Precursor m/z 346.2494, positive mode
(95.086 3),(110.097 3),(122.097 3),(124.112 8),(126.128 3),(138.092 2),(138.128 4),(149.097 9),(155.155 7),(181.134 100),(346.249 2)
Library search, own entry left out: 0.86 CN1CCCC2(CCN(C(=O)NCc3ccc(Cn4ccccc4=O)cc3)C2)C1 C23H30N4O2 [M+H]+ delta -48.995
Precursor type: [M+H]+
What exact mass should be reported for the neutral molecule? 345.2416
Candidate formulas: C13H31N9S (-0.5 ppm), C20H31N3O2 (+1.4 ppm), C17H32FN3O3 (-1.9 ppm); 14 CHNOPSFCl formulas within 10 ppm
Assigned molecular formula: C20H31N3O2
Formula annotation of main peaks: 181.134 C10H17N2O+; 155.155 C9H19N2+; 149.097 C10H13O+; 138.128 C9H16N+; 126.128 C8H16N+; 124.112 C8H14N+; 110.097 C7H12N+; 95.086 C7H11+
Connectivity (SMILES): COc1ccc(C)cc1CCNC(=O)N1CCC2(CCCN(C)C2)C1
Substance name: N-[2-(2-methoxy-5-methylphenyl)ethyl]-7-methyl-2,7-diazaspiro[4.5]decane-2-carboxamide
Which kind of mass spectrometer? Bruker timsTOF Pro 2
CE: 40 eV
CCS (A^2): 178.1
